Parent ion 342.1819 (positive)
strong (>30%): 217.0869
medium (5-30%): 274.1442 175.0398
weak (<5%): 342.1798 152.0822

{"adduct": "[M+H]+", "formula": "C19H23N3O3", "precursor_ion": "C19H24N3O3+", "fragments": "274.1442 C16H20NO3+; 217.0869 C13H13O3+; 175.0398 C10H7O3+", "smiles": "C(C(C)NC(=O)C1=Cc2ccc(OCCC)cc2OC1)n1cccn1", "instrument": "Bruker timsTOF Pro 2", "collision_energy": "20 eV", "ccs": "192.7"}
